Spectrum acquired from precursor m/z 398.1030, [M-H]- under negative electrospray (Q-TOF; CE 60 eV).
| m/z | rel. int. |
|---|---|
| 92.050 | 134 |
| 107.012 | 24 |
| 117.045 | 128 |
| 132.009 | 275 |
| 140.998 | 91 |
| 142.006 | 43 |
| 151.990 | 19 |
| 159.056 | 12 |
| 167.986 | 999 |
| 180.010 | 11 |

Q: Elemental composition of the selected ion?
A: C19H17ClN5O3-
Q: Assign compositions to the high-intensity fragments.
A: 167.986 C7H3ClNO2-, 142.006 C6H5ClNO-, 132.009 C7H2NO2-, 92.050 C6H6N-
Q: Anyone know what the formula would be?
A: C19H18ClN5O3
Q: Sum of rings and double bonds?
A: 13
Q: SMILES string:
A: COc1ccc(Cl)cc1NC(=O)CN(C)C(=O)c1cnn(-c2ccccc2)n1
